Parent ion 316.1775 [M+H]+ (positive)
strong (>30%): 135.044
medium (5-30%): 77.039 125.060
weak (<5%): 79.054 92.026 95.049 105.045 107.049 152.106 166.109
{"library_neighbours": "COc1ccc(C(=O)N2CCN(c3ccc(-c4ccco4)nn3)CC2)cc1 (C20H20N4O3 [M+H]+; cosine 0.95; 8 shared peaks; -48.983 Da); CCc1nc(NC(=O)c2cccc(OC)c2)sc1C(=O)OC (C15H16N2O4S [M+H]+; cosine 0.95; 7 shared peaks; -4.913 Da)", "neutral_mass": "315.1695", "formula": "C16H21N5O2", "fragments": "135.044 C8H7O2+, 95.049 C6H7O+, 77.039 C6H5+", "smiles": "COc1ccc(C(=O)Nc2cnc(N(C)C)nc2N(C)C)cc1", "instrument": "Orbitrap ID-X", "collision_energy": "60% (normalized)"}
